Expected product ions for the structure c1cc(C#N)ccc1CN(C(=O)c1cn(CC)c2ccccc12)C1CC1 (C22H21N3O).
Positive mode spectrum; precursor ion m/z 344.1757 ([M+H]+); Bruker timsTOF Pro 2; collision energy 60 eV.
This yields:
mass_to_charge=144.0452; rel=1000; id=C9H6NO+,
mass_to_charge=116.0500; rel=816; id=C8H6N+,
mass_to_charge=172.0767; rel=599; id=C11H10NO+,
mass_to_charge=89.0390; rel=185; id=C7H5+,
mass_to_charge=129.0583; rel=162; id=C9H7N+,
mass_to_charge=157.0531; rel=120; id=C10H7NO+,
mass_to_charge=144.0815; rel=107; id=C10H10N+
CCS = 188.9
